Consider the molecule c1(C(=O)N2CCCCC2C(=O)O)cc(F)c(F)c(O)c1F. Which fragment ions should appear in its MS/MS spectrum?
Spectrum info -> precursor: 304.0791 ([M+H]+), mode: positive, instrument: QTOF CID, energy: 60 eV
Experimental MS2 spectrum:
30-100%: 119.011
5-30%: 147.006,175.002,84.081,68.995,75.004
0-5%: 99.004,92.995
CCS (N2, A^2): 160.5
